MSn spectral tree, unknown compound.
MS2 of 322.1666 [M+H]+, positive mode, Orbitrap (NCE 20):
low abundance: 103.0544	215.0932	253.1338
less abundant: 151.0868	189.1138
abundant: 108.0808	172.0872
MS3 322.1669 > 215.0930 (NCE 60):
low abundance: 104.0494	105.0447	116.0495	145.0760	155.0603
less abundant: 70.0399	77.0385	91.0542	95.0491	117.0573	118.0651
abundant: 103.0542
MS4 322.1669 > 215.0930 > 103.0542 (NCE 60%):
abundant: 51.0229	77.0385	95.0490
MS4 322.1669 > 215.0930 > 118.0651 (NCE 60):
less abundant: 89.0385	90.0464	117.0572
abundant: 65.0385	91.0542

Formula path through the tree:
C18H20N5O+ -(C7H9N)-> C11H11N4O+ -(C3H4N4O)-> C8H7+
C18H20N5O+ -(C7H9N)-> C11H11N4O+ -(C3H3N3O)-> C8H8N+
Formula: C18H19N5O
Smiles: Cc1cccc(NC(=O)NC(Cn2nccn2)c2ccccc2)c1
